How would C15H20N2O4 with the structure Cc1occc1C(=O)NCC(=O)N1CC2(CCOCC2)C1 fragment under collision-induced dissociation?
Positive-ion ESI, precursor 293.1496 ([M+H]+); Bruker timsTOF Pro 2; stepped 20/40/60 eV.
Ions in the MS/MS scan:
strong (>30%): 109.030 128.108
medium (5-30%): 138.056 166.051 293.150
weak (<5%): 275.140
